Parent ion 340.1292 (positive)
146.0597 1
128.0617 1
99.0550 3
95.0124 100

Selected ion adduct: [M+H]+. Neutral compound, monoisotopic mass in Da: 339.1219. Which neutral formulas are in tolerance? C18H17N3O4 (+0.1 ppm), C10H18F5N3O4 (+0.5 ppm), C10H19ClFN7O3 (-0.8 ppm), C12H26N3O2PS2 (+4.5 ppm); 32 CHNOPSFCl formulas within 5 ppm. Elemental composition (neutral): C18H17N3O4. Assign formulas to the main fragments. 95.0124 C5H3O2+. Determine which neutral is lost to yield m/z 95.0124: C13H15N3O2. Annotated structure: Cc1cc(NC(=O)C(Cc2ccccc2)NC(=O)c2ccco2)no1. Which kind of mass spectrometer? Orbitrap ID-X. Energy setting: 60% (normalized).
